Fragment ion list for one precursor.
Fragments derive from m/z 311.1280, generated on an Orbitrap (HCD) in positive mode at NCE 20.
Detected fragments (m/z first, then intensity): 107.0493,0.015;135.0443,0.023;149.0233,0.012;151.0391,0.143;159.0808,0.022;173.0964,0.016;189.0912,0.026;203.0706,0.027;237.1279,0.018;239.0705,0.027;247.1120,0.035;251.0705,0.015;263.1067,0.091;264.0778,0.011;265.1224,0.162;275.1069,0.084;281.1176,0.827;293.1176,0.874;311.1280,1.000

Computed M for [M+H]+: 311.1280 - 1.0073 = 310.1207
My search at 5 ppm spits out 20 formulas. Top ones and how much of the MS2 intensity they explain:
C11H20ClFN4O3 -0.2 ppm, 87%
C10H20FN4O4P +0.3 ppm, 92%
C19H18O4 +0.7 ppm, 97%
C9H16F2N6O4 +2.0 ppm, 88%
C19H18O4 is favoured by the fragmentation data (+0.7 ppm; RDBE 11).
Product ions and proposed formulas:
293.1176 C19H17O3+, loss of water (H2O)
281.1176 C18H17O3+, loss of formaldehyde (CH2O)
275.1069 C19H15O2+, loss of two waters (H4O2)
265.1224 C18H17O2+, loss of CH2O2
263.1067 C18H15O2+, loss of CH4O2
247.1120 C18H15O+, loss of CH4O3
151.0391 C8H7O3+, loss of C11H12O
Compound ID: 1,7,8-trihydroxy-3-methyl-2,3,4,7-tetrahydro-1H-benzo[a]anthracen-12-one; molecular formula C19H18O4; SMILES CC1Cc2ccc3c(c2C(O)C1)C(=O)c1cccc(O)c1C3O
The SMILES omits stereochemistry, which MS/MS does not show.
